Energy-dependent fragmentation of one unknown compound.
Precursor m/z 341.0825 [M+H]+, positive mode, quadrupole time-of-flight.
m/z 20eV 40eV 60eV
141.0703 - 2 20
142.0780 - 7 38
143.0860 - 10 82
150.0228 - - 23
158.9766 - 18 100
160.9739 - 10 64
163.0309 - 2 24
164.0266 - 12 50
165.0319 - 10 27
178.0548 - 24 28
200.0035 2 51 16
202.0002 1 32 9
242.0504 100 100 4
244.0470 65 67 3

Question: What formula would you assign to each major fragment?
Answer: 242.0504 C12H14Cl2N+, 178.0548 C11H11Cl+, 163.0309 C10H8Cl+, 150.0228 C9H7Cl+, 143.0860 C11H11+, 142.0780 C11H10+, 141.0703 C11H9+
Question: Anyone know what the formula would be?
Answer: C16H18Cl2N2O2
Question: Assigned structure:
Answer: C(=O)(CNC(C)=O)N1CCC(=Cc2cc(Cl)ccc2Cl)CC1
